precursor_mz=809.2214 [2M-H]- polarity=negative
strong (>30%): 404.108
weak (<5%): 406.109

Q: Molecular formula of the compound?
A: C22H19N3O3S
Q: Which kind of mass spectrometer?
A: Bruker timsTOF Pro 2
Q: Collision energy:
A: 20 eV
Q: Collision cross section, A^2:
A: 285.5
